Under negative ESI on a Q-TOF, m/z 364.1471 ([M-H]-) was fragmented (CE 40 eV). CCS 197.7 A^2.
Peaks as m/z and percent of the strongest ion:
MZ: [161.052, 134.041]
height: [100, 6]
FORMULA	C21H20FN3O2
SMILES	CCc1ccc(CCNC(=O)C(=O)Nc2cnc3c(F)cccc3c2)cc1
NAME	N-[2-(4-ethylphenyl)ethyl]-N'-(8-fluoroquinolin-3-yl)ethanediamide
